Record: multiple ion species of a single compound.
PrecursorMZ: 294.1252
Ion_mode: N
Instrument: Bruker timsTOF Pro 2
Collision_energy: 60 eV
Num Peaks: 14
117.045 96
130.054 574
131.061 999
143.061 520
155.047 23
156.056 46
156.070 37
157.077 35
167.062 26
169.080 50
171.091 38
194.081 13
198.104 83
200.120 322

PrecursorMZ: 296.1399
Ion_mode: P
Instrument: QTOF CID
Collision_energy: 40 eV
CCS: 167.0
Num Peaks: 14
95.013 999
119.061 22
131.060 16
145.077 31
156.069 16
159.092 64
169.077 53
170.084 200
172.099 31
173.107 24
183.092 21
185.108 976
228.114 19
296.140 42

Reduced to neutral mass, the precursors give 295.1325 from 294.1252 as [M-H]-; 295.1326 from 296.1399 as [M+H]+.
Provide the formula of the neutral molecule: C17H17N3O2. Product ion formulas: from the [M-H]- precursor, 200.120 C12H14N3-, 143.061 C9H7N2-, 131.061 C8H7N2-, 130.054 C8H6N2-, 117.045 C7H5N2-. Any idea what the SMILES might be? c12ccccc1[nH]c(C1CCCN(C(=O)c3ccoc3)C1)n2. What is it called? 2-[1-(furan-3-carbonyl)piperidin-3-yl]-1H-1,3-benzodiazole.
